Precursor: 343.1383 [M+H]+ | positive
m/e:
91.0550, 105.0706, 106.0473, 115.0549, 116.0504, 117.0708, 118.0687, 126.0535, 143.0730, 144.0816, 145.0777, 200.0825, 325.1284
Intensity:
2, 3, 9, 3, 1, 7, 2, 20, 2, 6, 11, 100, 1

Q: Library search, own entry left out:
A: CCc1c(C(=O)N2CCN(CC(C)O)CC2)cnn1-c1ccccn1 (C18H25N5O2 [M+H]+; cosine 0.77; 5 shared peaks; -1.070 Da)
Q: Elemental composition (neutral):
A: C15H17F3N4O2
Q: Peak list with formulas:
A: 126.0535 C4H7F3N+; 106.0473 C4H6F2N+
Q: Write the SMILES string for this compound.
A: Cc1cc(C)cc(-n2ncc(C(=O)N(CCO)CC(F)(F)F)n2)c1
Q: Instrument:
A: Bruker timsTOF Pro 2
Q: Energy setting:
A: 40 eV
Q: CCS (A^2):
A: 177.6
